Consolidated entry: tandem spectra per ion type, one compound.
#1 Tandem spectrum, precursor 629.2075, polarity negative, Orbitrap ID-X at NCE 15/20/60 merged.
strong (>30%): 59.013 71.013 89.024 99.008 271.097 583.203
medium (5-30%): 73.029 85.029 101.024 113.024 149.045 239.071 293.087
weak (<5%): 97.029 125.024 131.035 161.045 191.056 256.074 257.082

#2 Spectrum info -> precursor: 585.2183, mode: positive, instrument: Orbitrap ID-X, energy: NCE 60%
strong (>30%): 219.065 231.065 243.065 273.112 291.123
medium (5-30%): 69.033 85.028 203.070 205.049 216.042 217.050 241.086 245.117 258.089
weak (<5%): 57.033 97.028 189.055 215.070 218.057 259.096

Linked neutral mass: 584.2093 from 629.2075 as [M+HCOO]-; 584.2110 from 585.2183 as [M+H]+
Q: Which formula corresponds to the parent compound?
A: C27H36O14
Q: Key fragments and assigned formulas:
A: from the [M+H]+ precursor, 291.123 C16H19O5+, 273.112 C16H17O4+, 243.065 C14H11O4+, 231.065 C13H11O4+, 219.065 C12H11O4+
Q: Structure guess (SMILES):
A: COc1c2c(cc3oc(C)cc(=O)c13)OC(C(C)(C)OC1OC(COC3OCC(O)(CO)C3O)C(O)C(O)C1O)C2
